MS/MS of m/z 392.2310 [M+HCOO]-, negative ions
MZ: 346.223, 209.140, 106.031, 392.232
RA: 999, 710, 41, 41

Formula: C18H29N5O2
Fragments: 346.223 C18H28N5O2-, 209.140 C10H17N4O-, 106.031 C6H4NO-
Neutral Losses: CH2O2 (formic acid from the adduct) to 346.223
Smiles: CCc1noc(CC)c1CNC(=O)NC(CC)c1c(C)nn(C)c1C
Name: 3-[(3,5-diethyl-1,2-oxazol-4-yl)methyl]-1-[1-(1,3,5-trimethyl-1H-pyrazol-4-yl)propyl]urea
Instrument: Bruker timsTOF Pro 2
Collision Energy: 20/60 eV combined
Ccs: 195.1
